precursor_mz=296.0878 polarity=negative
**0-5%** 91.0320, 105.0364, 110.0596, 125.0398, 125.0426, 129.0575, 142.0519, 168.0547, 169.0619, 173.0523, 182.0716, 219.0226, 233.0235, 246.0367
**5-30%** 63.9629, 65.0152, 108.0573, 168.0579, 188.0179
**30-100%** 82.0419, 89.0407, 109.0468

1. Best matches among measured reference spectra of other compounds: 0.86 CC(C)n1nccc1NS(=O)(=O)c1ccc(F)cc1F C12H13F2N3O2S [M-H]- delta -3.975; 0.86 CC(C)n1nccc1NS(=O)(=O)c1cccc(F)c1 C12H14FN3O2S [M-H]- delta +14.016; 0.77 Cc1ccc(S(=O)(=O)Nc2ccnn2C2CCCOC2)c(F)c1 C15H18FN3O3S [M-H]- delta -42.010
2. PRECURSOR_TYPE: [M-H]-
3. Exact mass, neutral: 297.0947
4. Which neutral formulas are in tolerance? C13H16FN3O2S (+1.2 ppm), C10H14F3N3O4 (+4.8 ppm), C9H16FN3O7 (-7.2 ppm), C10H18Cl2FN5 (+9.2 ppm), C11H20ClNO6 (-9.6 ppm); 34 CHNOPSFCl formulas within 10 ppm
5. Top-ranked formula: C13H16FN3O2S
6. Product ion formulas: 109.0468 C7H6F-; 108.0573 C5H6N3-; 63.9629 O2S-
7. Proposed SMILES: Cc1ccc(F)c(S(=O)(=O)Nc2ccnn2C(C)C)c1
8. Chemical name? 2-fluoro-5-methyl-N-[1-(propan-2-yl)-1H-pyrazol-5-yl]benzene-1-sulfonamide
9. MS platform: Bruker timsTOF Pro 2
10. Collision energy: 60 eV
11. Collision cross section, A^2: 165.5
